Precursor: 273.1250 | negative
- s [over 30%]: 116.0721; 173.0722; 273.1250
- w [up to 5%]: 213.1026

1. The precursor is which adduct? [M-H]-
2. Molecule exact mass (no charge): 274.1317
3. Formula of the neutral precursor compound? C15H18N2O3
4. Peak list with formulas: 173.0722 C10H9N2O-, 116.0721 C5H10NO2-
5. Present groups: carboxylic acid; amide; benzene ring; indole
6. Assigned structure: CC(C)(CC(=O)O)NC(=O)Cn1ccc2ccccc21
7. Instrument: Bruker timsTOF Pro 2
8. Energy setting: stepped 20/40/60 eV
9. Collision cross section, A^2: 168.8
